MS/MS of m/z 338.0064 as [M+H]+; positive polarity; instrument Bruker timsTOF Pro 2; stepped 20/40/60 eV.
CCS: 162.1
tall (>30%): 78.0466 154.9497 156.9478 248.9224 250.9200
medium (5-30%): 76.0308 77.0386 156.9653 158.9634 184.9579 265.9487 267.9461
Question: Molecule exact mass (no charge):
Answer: 336.9983
Question: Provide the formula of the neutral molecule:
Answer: C11H16BrNO4S
Question: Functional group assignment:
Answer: alcohol, methoxy, sulfonamide, benzene ring, aryl bromide
Question: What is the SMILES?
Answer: CCC(CO)NS(=O)(=O)c1cc(Br)ccc1OC
